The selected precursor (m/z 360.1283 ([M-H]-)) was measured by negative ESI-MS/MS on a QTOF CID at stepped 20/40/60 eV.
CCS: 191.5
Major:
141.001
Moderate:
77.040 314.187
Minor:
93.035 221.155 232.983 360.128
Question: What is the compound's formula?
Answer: C19H23NO4S
Question: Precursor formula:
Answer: C19H22NO4S-
Question: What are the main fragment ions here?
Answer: 141.001 C6H5O2S-, 93.035 C6H5O-, 77.040 C6H5-
Question: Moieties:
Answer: amide, sulfone, benzene ring, furan
Question: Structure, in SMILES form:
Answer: O=S(=O)(Cc1ccc(C(=O)NC2CCCCC2C)o1)c1ccccc1
